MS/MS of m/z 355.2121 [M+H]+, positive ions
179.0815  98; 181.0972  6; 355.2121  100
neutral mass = 354.2056
candidate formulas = C19H30O6 (+1.7 ppm), C20H26N4O2 (-2.1 ppm), C18H25F3N4 (+4.8 ppm), C14H32Cl2N6 (-4.9 ppm); 21 CHNOPSFCl formulas within 5 ppm
formula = C20H26N4O2
fragments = 181.0972 C9H13N2O2+; 179.0815 C9H11N2O2+
groups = amide, aniline nitrogen, benzene ring, imidazole
smiles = c1ccccc1N1CCCN(C(=O)C2CCOC2c2nccn2C)CC1
instrument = Orbitrap ID-X
collision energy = NCE 20%
